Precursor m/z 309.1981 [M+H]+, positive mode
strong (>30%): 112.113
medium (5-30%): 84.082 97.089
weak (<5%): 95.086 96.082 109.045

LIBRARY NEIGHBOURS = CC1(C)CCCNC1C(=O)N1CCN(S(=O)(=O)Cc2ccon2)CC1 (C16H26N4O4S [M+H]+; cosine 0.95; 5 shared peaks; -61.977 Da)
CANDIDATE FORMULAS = C17H25FN2O2 (+2.7 ppm), C15H30FO3P (-2.7 ppm), C12H26ClFN6 (+5.4 ppm); 16 CHNOPSFCl formulas within 10 ppm
FORMULA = C17H25FN2O2
PRECURSOR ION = C17H26FN2O2+
SMILES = C1(C(C)(C)O)CCCN1C(=O)NCCCc1cccc(F)c1
INSTRUMENT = Bruker timsTOF Pro 2
COLLISION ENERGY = 40 eV
CCS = 168.5
